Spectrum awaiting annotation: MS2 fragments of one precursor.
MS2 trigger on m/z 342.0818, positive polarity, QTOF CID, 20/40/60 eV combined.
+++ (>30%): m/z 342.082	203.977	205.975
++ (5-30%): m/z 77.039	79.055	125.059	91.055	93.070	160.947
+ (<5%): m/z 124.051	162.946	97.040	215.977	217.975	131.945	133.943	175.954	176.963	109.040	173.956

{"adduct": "[M+H]+", "formula": "C14H20BrN3O2", "smiles": "Brc1c(NCC2(CO)CC3(CCC3)C2)cnn(C)c1=O"}
